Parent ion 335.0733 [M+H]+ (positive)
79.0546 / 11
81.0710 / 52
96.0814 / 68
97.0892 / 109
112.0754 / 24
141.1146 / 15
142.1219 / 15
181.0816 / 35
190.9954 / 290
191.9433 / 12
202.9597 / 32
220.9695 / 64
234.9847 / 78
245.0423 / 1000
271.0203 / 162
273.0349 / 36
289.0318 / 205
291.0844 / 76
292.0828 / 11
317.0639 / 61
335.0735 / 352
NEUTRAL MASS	334.0657
CANDIDATE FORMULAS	C12H10N6O6 (-0.5 ppm), C12H18N2O5S2 (+0.9 ppm), C15H20ClFOS2 (+9.6 ppm); 104 CHNOPSFCl formulas within 10 ppm
FORMULA	C12H18N2O5S2
PRECURSOR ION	C12H19N2O5S2+
NEUTRAL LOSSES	CO2 (carbon dioxide) to 291.0844, C2H6O (ethanol) to 289.0318
RDBE	5
GROUPS	carboxylic acid; sulfonamide; piperidine
SMILES	CCOCC1CCCN(S(=O)(=O)c2csnc2C(=O)O)C1
INSTRUMENT	Bruker timsTOF Pro 2
COLLISION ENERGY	20 eV
CCS	163.7
